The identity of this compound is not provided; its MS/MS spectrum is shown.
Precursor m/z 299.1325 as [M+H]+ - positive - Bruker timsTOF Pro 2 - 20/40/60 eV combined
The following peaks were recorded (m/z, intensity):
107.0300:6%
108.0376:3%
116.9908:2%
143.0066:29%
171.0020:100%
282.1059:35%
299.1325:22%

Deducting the [M+H]+ adduct from the precursor gives 299.1325 - 1.0073 = 298.1252 Da.
Got 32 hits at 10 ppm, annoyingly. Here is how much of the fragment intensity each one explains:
C10H17F3N4O3 -0.2 ppm, 96%
C15H20ClFN2O +1.4 ppm, 100%
C14H20FN2O2P +1.9 ppm, 100%
C8H22N6O2S2 +2.2 ppm, 93%
C13H16F2N4O2 +3.7 ppm, 99%
Both C15H20ClFN2O and C14H20FN2O2P account for the product ions equally. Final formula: C15H20ClFN2O (+1.4 ppm, RDBE 6).
Fragment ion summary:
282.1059 C15H18ClFNO+, loss of ammonia (H3N)
171.0020 C8H5ClFO+, loss of C7H16N2
143.0066 C7H5ClF+, loss of C8H16N2O
108.0376 C7H5F+, loss of C8H16ClN2O
107.0300 C7H4F+, loss of C8H17ClN2O
Structural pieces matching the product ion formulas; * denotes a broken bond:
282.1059 *C(C)C1CCCN(C(=O)c2cc(C)c(F)cc2Cl)C1
171.0020 *C(=O)c1cc(C)c(F)cc1Cl
143.0066 *c1cc(C)c(F)cc1Cl
108.0376 *c1cc(C)c(F)cc1*
With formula C15H20ClFN2O, the structure that explains the spectrum is Cc1cc(C(=O)N2CCCC(C(C)N)C2)c(Cl)cc1F.
